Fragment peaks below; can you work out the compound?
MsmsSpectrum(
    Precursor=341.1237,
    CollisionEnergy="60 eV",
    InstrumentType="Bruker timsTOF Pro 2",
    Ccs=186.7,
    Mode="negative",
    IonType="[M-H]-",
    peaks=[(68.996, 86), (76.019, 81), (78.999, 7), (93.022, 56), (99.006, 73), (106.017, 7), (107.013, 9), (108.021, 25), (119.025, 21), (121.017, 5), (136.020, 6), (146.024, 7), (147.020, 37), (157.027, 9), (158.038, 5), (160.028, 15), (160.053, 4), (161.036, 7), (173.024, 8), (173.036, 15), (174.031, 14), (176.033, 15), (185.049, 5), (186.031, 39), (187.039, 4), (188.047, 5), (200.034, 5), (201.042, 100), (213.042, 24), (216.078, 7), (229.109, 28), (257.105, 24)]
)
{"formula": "C15H17F3N4O2", "smiles": "c1cc(OCC(F)(F)F)ncc1C(=O)Nc1cnn(CC(C)C)c1"}
